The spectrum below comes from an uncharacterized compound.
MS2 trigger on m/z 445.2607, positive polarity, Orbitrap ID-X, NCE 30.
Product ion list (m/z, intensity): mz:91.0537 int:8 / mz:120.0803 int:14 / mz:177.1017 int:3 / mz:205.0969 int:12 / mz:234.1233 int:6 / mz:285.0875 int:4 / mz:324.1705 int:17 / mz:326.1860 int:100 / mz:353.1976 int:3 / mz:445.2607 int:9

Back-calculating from [M+H]+, 445.2607 - 1.0073 yields a neutral mass of 444.2534 Da.
We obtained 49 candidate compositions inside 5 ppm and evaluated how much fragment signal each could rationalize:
C24H33FN4O3 -0.6 ppm, 97%
C27H32N4O2 +2.0 ppm, 97%
C22H33ClN8 +3.9 ppm, 97%
Fragments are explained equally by C27H32N4O2 and C22H33ClN8; identified formula C27H32N4O2 (+2.0 ppm, RDBE 14).
Fragment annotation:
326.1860 C19H24N3O2+, loss of C8H9N
324.1705 C19H22N3O2+, loss of C8H11N
234.1233 C12H16N3O2+, loss of C15H17N
205.0969 C11H13N2O2+, loss of C16H20N2
177.1017 C10H13N2O+, loss of C17H20N2O
120.0803 C8H10N+, loss of C19H23N3O2
91.0537 C7H7+, loss of C20H26N4O2; benzyl/tropylium
Verdict: c1ccccc1CN1CCc2nc(C(C)C)n(CC(=O)Nc3ccc(C)c(C)c3)c(=O)c2C1 (formula C27H32N4O2).
